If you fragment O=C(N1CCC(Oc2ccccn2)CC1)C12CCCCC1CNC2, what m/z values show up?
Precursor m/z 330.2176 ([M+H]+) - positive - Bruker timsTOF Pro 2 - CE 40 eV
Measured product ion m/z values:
[84.081 6]
[95.086 14]
[96.045 4]
[124.112 100]
[152.107 29]
[235.181 4]
